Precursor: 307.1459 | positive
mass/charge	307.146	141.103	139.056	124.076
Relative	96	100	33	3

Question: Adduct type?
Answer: [M+H]+
Question: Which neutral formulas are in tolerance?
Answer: C16H19FN2O3 (+2.1 ppm), C13H24Cl2N4 (+2.7 ppm), C11H19F5N2O2 (+6.4 ppm), C16H22ClF3 (+7.9 ppm); 32 CHNOPSFCl formulas within 10 ppm
Question: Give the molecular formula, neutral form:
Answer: C16H19FN2O3
Question: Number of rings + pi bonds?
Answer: 8
Question: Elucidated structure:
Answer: COc1ccc(CC(=O)N2CCCC3C(=O)NCC32)cc1F
Question: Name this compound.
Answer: (4aR,7aS)-1-[2-(3-fluoro-4-methoxyphenyl)acetyl]-octahydro-1H-pyrrolo[3,4-b]pyridin-5-one
Question: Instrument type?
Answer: Bruker timsTOF Pro 2
Question: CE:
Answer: 20 eV
Question: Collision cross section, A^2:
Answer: 174.8
